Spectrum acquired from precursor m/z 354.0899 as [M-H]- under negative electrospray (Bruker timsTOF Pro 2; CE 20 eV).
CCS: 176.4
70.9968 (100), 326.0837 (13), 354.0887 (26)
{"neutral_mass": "355.0966", "formula": "C16H16F3N3OS", "smiles": "C1CC(NC(=O)c2snnc2C)C(c2ccccc2C(F)(F)F)C1", "name": "4-methyl-N-{2-[2-(trifluoromethyl)phenyl]cyclopentyl}-1,2,3-thiadiazole-5-carboxamide"}
